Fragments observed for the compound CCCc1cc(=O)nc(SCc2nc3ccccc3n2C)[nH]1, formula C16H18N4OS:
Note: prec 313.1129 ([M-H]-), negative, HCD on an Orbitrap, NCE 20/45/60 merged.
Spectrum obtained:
big peaks (> 30 %): 313.1129. mid-size peaks (5–30 %): 41.9980; 57.9751; 137.0713; 140.0042; 168.0354; 181.0432; 298.0885. small peaks (≤ 5 %): 131.0607; 177.0484; 267.1242; 279.1242; 280.1322.
